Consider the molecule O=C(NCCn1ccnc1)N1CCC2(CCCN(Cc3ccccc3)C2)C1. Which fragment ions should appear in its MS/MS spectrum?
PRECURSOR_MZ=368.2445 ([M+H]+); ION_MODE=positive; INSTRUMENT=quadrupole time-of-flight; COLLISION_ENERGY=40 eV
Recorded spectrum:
large, 30-100%: 300.2081 | medium, 5-30%: 91.0549 99.0554 181.1343 200.1441 214.1598 229.1713 | small, 0-5%: 110.0973 134.0971 179.1182 186.1283 208.1452
CCS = 182.8
